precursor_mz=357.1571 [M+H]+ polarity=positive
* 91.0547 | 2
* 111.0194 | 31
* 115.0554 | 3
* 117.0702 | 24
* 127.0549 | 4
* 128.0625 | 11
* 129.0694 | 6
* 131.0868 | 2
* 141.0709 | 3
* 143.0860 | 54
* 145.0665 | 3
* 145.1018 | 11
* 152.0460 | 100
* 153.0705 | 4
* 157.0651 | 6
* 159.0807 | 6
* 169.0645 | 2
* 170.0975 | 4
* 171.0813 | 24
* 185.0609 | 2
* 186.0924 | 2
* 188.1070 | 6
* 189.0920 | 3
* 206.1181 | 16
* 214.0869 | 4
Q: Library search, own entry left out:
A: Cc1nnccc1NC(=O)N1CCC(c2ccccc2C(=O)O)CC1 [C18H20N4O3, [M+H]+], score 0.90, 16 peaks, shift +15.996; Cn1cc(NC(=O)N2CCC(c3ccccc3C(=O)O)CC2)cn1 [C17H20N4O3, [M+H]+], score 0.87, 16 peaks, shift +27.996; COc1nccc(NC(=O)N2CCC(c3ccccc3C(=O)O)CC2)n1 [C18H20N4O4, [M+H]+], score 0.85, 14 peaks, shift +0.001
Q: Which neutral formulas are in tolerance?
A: C18H20N4O4 (+3.8 ppm), C18H28O3S2 (+5.2 ppm), C12H21N8O3P (+6.7 ppm), C17H23F2N2O2P (+9.3 ppm); 70 CHNOPSFCl formulas within 10 ppm
Q: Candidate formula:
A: C18H20N4O4
Q: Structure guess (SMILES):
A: COc1cc(NC(=O)N2CCC(c3ccccc3C(=O)O)CC2)ncn1
Q: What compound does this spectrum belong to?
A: 2-{1-[(6-methoxypyrimidin-4-yl)carbamoyl]piperidin-4-yl}benzoic acid
Q: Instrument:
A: Bruker timsTOF Pro 2
Q: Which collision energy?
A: 40 eV
